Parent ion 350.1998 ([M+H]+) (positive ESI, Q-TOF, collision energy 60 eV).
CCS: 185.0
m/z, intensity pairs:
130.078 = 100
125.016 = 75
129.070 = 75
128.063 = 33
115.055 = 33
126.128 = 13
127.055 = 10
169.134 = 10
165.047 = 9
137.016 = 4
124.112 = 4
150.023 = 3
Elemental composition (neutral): C19H28ClN3O
Structure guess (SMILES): CN1CCCCC(CNC(=O)NC(c2ccc(Cl)cc2)C2CC2)C1
